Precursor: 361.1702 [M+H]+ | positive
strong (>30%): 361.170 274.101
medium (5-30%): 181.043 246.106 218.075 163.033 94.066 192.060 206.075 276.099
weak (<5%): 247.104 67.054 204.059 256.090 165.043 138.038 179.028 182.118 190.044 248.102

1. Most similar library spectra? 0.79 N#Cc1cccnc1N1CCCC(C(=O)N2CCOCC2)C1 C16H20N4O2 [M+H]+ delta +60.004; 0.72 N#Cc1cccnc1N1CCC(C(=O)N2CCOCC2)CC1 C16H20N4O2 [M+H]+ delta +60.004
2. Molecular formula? C18H24N4O2S
3. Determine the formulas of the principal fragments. 274.101 C14H16N3OS+, 246.106 C13H16N3S+, 218.075 C11H12N3S+, 163.033 C8H7N2S+, 94.066 C6H8N+
4. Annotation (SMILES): Cc1sc2ncnc(N3CCCC(C(=O)N4CCOCC4)C3)c2c1C
5. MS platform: Bruker timsTOF Pro 2
6. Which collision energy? 20/40/60 eV combined
7. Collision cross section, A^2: 183.4
